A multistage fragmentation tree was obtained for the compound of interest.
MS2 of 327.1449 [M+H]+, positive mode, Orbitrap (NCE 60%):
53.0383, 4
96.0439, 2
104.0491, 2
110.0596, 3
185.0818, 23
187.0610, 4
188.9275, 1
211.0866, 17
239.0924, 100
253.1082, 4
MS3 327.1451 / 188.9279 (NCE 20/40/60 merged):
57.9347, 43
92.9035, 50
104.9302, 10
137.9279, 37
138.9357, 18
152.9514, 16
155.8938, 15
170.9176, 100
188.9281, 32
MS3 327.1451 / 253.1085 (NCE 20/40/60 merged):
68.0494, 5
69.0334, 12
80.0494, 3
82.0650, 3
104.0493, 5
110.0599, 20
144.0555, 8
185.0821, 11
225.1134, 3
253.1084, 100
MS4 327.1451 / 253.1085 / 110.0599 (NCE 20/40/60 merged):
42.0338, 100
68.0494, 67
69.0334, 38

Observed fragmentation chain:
C17H19N4O3+, minus C3H6O2 gives C14H13N4O+
{"formula": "C17H18N4O3", "smiles": "CCOC(=O)CCc1c(C)nc2nc(-c3ccccc3)[nH]n2c1=O"}
